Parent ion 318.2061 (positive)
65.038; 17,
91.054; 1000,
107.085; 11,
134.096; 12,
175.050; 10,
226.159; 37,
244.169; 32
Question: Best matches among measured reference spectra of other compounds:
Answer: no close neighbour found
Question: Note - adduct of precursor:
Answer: [M+H]+
Question: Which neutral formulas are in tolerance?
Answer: C17H29F2NS (-0.2 ppm), C19H27NO3 (-0.9 ppm), C12H24FN7O2 (+4.0 ppm); 9 CHNOPSFCl formulas within 5 ppm
Question: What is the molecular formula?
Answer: C19H27NO3
Question: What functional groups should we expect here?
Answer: ester, alcohol, tertiary amine, benzene ring, piperidine
Question: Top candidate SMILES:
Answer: CCOC(=O)C12CCC(O)CC1CCN(Cc1ccccc1)C2
Question: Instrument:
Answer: Orbitrap ID-X
Question: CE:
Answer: NCE 60
